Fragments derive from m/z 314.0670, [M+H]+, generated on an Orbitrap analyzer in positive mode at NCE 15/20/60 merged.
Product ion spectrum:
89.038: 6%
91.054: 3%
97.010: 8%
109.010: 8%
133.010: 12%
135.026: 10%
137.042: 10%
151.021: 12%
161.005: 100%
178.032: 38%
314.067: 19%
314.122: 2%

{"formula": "C17H15NOS2", "smiles": "s1ccc(C2(CNC(=O)c3cc4ccccc4s3)CC2)c1"}
